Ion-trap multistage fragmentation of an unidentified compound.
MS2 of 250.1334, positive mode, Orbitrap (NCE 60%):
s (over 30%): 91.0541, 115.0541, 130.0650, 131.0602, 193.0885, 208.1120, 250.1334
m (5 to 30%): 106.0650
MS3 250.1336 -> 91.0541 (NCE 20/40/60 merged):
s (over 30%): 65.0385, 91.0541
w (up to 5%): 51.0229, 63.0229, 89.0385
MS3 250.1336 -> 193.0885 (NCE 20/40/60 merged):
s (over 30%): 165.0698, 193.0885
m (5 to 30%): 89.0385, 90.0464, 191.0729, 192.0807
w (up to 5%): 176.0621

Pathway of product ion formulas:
C16H16N3+ -(C9H9N3)-> C7H7+
C16H16N3+ -(C2H5N2)-> C14H11N+
ADDUCT: [M+H]+
FORMULA: C16H15N3
CLASS: Organoheterocyclic compounds > Benzazepines > Dibenzazepines
NAME: epinastine
SMILES: c12ccccc1N1C(N)=NCC1c1ccccc1C2
